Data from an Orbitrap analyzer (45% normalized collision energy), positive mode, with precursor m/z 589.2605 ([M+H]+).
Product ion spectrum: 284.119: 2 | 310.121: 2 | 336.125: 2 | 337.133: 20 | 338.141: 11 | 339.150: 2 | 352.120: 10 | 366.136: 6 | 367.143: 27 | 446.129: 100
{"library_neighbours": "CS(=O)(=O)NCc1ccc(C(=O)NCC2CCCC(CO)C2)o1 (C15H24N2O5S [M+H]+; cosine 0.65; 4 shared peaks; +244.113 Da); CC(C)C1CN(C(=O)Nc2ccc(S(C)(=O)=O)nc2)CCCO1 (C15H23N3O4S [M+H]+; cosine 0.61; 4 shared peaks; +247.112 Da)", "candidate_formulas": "C28H37FN6O5S (+0.4 ppm), C33H34F2N4O4 (-2.7 ppm), C24H42F6O7S (-3.9 ppm); 278 CHNOPSFCl formulas within 5 ppm", "formula": "C28H37FN6O5S", "precursor_ion": "C28H38FN6O5S+", "rdbe": "13", "class": "Pyrimidines and pyrimidine derivatives", "smiles": "COc1ncc(-c2nc(N3CCOCC3)nc3c(CN4CCC(C(C)(C)O)CC4)cc(F)cc23)cc1NS(C)(=O)=O", "name": "linperlisib"}
